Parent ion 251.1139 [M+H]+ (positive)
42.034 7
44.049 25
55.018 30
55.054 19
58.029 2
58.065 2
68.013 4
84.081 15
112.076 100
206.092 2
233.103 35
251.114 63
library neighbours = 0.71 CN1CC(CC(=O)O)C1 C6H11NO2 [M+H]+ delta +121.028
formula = C11H14N4O3
fragments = 233.103 C11H13N4O2+, 112.076 C6H10NO+, 55.054 C4H7+, 55.018 C3H3O+, 44.049 C2H6N+
neutral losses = H2O (water) to 233.103
smiles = C(=O)(NCC1CCN(C)C1=O)c1cc(=O)[nH]cn1
instrument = Orbitrap ID-X, MSn scans merged into one pseudo-MS2
collision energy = NCE 20/30/40/60 merged
